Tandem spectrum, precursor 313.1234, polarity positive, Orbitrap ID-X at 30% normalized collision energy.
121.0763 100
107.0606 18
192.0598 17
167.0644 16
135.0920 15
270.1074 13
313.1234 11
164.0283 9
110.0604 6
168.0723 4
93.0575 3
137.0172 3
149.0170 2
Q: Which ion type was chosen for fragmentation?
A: [M+H]+
Q: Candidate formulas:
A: C15H16N6S (+1.3 ppm), C22H16O2 (+3.5 ppm), C14H26ClFS2 (+4.1 ppm); 25 CHNOPSFCl formulas within 5 ppm
Q: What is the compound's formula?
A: C15H16N6S
Q: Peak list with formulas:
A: 167.0644 C8H11N2S+, 121.0763 C7H9N2+, 107.0606 C6H7N2+
Q: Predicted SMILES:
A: n1nnc(SCCNCc2ccccn2)n1-c1ccccc1
